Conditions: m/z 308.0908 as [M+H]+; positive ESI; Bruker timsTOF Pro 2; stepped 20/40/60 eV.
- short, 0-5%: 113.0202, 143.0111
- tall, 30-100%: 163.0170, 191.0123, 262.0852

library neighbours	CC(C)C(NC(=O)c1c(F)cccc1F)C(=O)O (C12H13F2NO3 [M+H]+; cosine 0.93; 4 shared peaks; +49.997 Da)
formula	C13H13F4NO3
fragments	262.0852 C12H12F4NO+; 163.0170 C7H3F4+
groups	carboxylic acid, amide, benzene ring, trifluoromethyl, aryl fluoride
smiles	CC(C)C(NC(=O)c1cccc(C(F)(F)F)c1F)C(=O)O
name	(2S)-2-{[2-fluoro-3-(trifluoromethyl)phenyl]formamido}-3-methylbutanoic acid
